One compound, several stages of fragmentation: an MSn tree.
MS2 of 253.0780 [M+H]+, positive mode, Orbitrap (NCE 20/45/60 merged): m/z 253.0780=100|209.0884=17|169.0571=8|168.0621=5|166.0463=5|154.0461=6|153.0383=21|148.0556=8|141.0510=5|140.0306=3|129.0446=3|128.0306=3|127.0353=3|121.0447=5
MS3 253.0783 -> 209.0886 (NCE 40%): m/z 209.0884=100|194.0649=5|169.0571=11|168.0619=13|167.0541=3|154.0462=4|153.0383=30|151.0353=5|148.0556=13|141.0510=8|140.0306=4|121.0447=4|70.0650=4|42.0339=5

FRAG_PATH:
C12H11F2N2O2+ -(CO2)-> C11H11F2N2+
formula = C12H10F2N2O2
smiles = Cc1nn(-c2ccc(F)cc2F)c(C)c1C(=O)O
